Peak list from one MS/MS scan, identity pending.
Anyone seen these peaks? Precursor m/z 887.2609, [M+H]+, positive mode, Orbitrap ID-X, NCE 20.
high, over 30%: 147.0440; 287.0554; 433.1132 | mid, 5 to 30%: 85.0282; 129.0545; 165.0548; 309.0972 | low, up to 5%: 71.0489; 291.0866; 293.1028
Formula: C42H46O21. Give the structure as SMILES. CC1OC(OCC2OC(Oc3c(-c4ccc(O)cc4)oc4cc(OC5OC(C)C(O)C(O)C5O)cc(O)c4c3=O)C(O)C(O)C2OC(=O)C=Cc2ccc(O)cc2)C(O)C(O)C1O.
